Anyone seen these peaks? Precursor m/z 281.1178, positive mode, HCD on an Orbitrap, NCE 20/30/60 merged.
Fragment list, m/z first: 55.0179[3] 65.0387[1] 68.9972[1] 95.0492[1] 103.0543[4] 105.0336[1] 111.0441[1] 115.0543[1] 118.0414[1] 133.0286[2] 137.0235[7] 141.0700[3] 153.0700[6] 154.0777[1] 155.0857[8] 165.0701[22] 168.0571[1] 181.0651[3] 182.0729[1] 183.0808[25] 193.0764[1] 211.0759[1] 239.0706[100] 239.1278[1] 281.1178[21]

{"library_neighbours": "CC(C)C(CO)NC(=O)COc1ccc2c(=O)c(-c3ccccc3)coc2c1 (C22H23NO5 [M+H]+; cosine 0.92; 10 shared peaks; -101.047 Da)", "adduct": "[M+H]+", "formula": "C18H16O3", "fragments": "239.0706 C15H11O3+; 103.0543 C8H7+", "neutral_losses": "C3H6 (propene) to 239.0706", "smiles": "c12ccc(OC(C)C)cc1occ(-c1ccccc1)c2=O", "name": "ipriflavone"}
